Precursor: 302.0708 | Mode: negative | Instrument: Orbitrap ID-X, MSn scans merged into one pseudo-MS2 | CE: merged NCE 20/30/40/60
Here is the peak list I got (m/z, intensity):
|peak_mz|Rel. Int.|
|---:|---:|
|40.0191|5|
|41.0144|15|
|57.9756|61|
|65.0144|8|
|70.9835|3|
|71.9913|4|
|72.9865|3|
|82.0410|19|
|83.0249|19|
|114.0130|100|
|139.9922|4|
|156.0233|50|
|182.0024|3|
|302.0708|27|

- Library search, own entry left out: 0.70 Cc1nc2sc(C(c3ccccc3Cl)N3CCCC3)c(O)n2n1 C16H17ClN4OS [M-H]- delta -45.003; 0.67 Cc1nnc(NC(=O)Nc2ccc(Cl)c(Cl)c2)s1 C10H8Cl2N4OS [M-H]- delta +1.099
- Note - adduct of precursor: [M-H]-
- Formulas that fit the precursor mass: C10H17ClF3N3S (-1.0 ppm), C7H16Cl2FN7O (+1.1 ppm), C11H15FN3O4P (-1.1 ppm), C13H13N5O2S (-3.0 ppm), C7H12F3N5O5 (-3.2 ppm); 24 CHNOPSFCl formulas within 5 ppm
- What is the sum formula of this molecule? C13H13N5O2S
- Peak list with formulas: 182.0024 C6H4N3O2S-, 156.0233 C5H6N3OS-, 139.9922 C4H2N3OS-, 114.0130 C3H4N3S-, 83.0249 C3H3N2O-, 65.0144 C3HN2-, 41.0144 CHN2-, 40.0191 C2H2N-
- Give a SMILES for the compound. CC(=O)Nc1nnc(CC(=O)NN=Cc2ccccc2)s1
